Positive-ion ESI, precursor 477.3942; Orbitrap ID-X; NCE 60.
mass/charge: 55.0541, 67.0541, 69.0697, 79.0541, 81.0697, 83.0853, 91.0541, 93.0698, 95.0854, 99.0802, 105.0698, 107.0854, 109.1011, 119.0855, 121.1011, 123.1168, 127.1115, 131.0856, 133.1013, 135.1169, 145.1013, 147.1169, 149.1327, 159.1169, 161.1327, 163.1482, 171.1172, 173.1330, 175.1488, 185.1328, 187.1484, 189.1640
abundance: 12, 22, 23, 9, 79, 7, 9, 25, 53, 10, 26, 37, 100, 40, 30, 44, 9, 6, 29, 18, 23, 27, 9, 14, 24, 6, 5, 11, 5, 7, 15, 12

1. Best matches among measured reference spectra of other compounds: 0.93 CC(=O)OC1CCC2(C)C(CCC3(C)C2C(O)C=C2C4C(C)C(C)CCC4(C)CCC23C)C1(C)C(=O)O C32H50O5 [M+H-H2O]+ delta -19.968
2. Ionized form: [M+H]+
3. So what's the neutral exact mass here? 476.3866
4. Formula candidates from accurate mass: C30H52O4 (+0.8 ppm), C31H48N4 (-2.0 ppm), C24H53N4O3P (+2.9 ppm); 12 CHNOPSFCl formulas within 5 ppm
5. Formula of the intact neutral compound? C30H52O4
6. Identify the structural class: Prenol lipids / Terpene glycosides
7. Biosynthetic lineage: Terpenoids > Triterpenoids > Dammarane and Protostane triterpenoids
8. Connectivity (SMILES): CC1(C)CCCC(C)(C2CCC3(C)C2C(O)CC2C4(C)CCC(O)C(C)(C)C4C(O)CC23C)O1
9. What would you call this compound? Panaxatriol
10. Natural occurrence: Panax ginseng
